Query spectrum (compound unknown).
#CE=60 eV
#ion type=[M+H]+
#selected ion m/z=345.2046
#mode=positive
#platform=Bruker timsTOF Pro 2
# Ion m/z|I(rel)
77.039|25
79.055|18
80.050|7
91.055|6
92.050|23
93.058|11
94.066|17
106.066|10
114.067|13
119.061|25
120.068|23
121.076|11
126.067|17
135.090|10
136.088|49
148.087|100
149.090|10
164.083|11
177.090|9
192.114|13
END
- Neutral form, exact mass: 344.1961
- Provide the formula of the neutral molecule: C17H24N6O2
- how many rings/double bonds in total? 9
- Structure, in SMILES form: Cn1nc(C2CC(O)C(CNc3cc4c(nn3)CCC4)C2)n(C)c1=O
